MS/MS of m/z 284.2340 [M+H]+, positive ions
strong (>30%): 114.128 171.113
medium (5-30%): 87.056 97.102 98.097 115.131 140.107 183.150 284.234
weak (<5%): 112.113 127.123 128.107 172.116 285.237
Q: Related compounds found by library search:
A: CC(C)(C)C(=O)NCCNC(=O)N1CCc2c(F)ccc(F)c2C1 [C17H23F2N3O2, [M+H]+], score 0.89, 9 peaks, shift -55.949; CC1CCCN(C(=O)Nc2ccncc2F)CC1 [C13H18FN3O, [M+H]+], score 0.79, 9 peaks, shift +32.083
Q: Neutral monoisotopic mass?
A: 283.2260
Q: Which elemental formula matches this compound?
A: C15H29N3O2
Q: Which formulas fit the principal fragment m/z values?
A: 183.150 C10H19N2O+, 171.113 C8H15N2O2+, 140.107 C8H14NO+, 127.123 C7H15N2+, 114.128 C7H16N+, 98.097 C6H12N+, 97.102 C7H13+, 87.056 C3H7N2O+
Q: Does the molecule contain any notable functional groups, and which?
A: amide; urea; piperidine
Q: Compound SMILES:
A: CC1CCN(C(=O)NCCNC(=O)C(C)(C)C)CC1C
Q: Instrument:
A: Bruker timsTOF Pro 2
Q: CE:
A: 20/40/60 eV combined
